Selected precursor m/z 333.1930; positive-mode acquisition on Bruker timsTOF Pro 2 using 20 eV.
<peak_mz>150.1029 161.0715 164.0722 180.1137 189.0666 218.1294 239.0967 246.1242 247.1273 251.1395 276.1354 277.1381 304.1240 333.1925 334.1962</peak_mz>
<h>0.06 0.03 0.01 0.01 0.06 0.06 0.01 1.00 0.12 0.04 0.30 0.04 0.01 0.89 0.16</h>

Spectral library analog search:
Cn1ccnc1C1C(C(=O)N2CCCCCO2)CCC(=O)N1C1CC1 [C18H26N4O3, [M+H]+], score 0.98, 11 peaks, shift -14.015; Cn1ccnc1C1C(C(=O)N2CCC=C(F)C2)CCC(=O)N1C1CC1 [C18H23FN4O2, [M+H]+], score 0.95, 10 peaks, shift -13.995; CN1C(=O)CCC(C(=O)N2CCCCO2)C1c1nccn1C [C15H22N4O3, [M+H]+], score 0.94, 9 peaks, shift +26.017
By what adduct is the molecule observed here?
[M+H]+
Monoisotopic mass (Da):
332.1848
Give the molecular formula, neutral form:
C17H24N4O3
What's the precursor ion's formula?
C17H25N4O3+
Please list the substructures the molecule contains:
amide, lactam, imidazole
Tentative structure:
Cn1ccnc1C1C(C(=O)N2CCCCO2)CCC(=O)N1C1CC1
